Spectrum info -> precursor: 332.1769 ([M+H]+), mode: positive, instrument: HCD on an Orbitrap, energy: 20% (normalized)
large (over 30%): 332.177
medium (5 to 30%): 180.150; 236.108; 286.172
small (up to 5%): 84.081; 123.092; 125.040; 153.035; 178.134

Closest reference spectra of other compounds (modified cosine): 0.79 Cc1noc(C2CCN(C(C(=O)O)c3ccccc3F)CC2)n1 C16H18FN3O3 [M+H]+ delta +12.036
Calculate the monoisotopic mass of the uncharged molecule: 331.1696
Give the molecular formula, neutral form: C18H22FN3O2
MS2 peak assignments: 286.172 C17H21FN3+, 236.108 C13H15FNO2+, 180.150 C10H18N3+
Which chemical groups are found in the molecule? carboxylic acid; tertiary amine; benzene ring; piperidine; pyrazole; aryl fluoride
Putative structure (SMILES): CCn1cc(C2CCN(C(C(=O)O)c3ccccc3F)CC2)cn1
